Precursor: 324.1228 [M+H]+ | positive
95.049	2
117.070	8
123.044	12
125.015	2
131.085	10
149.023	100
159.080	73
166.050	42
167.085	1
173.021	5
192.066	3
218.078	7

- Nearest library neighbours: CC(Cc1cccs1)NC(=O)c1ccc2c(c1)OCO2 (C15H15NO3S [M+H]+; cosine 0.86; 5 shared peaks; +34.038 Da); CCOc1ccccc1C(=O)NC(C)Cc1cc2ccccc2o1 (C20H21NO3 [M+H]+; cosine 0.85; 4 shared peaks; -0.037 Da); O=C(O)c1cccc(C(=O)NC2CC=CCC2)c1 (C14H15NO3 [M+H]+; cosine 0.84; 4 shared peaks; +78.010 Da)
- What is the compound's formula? C19H17NO4
- Groups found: amide; benzene ring; furan
- Structure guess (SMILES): CC(Cc1cc2ccccc2o1)NC(=O)c1ccc2c(c1)OCO2
- Which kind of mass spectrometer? Orbitrap ID-X
- Collision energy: 30% (normalized)
